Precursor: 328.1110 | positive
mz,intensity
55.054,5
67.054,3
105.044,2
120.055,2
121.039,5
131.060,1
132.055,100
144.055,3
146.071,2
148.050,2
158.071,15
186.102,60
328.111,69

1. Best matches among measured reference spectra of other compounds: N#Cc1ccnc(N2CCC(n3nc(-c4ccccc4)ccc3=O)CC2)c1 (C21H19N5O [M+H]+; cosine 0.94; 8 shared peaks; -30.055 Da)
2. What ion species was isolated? [M+H]+
3. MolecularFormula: C17H17N3O2S
4. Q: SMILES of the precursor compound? N#Cc1cccc(N2CCC(S(=O)(=O)c3ccccc3)CC2)n1
5. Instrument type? Orbitrap ID-X
6. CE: stepped or merged NCE 20/30/60
